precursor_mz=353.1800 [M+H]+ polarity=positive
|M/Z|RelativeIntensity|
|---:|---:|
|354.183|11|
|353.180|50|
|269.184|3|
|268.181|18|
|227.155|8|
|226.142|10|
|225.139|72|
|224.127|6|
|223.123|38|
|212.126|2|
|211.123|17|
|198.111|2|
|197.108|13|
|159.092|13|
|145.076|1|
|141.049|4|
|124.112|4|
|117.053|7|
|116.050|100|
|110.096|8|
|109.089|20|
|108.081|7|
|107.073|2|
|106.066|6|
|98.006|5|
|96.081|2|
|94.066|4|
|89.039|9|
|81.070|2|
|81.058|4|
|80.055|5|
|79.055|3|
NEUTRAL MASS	352.1722
CANDIDATE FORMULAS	C20H24N4S (+1.6 ppm), C17H25FN4OS (-1.7 ppm), C12H23ClF2N8 (+7.1 ppm); 49 CHNOPSFCl formulas within 10 ppm
FORMULA	C20H24N4S
FRAGMENTS	225.139 C15H17N2+, 223.123 C15H15N2+, 116.050 C8H6N+
SMILES	CN(Cc1nccs1)C1CC12CCN(Cc1ccc(C#N)cc1)CC2
INSTRUMENT	Bruker timsTOF Pro 2
COLLISION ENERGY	20/40/60 eV combined
CCS	183.4
